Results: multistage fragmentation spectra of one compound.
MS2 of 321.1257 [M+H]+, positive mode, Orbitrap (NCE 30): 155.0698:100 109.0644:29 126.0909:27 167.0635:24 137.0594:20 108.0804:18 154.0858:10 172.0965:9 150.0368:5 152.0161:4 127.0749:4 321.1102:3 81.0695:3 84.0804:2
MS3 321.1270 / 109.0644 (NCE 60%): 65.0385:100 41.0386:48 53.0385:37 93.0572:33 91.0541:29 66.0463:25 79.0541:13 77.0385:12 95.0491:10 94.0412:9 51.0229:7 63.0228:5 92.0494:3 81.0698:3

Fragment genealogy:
C16H21N2O3S+, minus C9H12N2O2S gives C7H9O+
Which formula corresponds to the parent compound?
C16H20N2O3S
Any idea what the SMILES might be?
Cc1cccc(NC(=S)NC(=O)CC2CC(C)(C)OC2=O)c1
